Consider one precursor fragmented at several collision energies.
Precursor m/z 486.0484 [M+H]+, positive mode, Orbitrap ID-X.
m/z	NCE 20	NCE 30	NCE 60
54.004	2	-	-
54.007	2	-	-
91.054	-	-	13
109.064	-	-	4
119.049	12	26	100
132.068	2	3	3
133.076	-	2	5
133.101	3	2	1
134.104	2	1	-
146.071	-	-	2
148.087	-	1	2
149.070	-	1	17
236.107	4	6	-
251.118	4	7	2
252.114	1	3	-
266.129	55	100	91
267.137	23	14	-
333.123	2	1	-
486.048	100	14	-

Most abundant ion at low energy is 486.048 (C22H21BrN3O3S+); at high energy it is 119.049 (C8H7O+).
FRAGMENTS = 266.129 C16H16N3O+, 119.049 C8H7O+, 91.054 C7H7+
FORMULA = C22H20BrN3O3S
SMILES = CC(=NNS(=O)(=O)c1ccc(Br)cc1)c1ccc(NC(=O)c2ccccc2C)cc1
